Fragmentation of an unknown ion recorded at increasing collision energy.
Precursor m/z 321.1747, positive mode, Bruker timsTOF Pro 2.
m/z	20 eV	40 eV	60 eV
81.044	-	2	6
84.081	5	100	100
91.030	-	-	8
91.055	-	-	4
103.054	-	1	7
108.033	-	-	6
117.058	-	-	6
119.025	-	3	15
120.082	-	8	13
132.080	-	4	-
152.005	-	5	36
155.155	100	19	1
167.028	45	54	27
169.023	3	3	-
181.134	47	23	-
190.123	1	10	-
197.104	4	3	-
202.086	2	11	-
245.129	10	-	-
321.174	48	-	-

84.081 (C5H10N+) becomes the base peak at high energy, while 155.155 (C9H19N2+) holds that role at low energy.
- Adduct: [M+H]+
- Write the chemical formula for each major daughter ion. 181.134 C10H17N2O+; 167.028 C7H7N2OS+; 155.155 C9H19N2+; 152.005 C6H4N2OS+; 120.082 C8H10N+; 119.025 C6H3N2O+; 84.081 C5H10N+
- Deduce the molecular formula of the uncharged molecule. C16H24N4OS
- Which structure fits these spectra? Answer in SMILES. CSc1cc(NC(=O)N2CCC(CN3CCCC3)C2)ccn1
